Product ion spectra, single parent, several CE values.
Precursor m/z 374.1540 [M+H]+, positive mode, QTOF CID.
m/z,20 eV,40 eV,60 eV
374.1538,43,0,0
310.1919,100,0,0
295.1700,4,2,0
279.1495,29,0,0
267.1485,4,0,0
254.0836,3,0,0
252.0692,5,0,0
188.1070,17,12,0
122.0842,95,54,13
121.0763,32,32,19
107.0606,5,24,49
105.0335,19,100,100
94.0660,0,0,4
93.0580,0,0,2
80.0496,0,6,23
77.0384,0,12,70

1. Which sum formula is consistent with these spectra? C19H23N3O3S
2. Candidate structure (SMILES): C1CC(S(=O)(=O)N(C)Cc2ccncc2)CN(C(=O)c2ccccc2)C1
3. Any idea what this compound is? 1-benzoyl-N-methyl-N-[(pyridin-4-yl)methyl]piperidine-3-sulfonamide
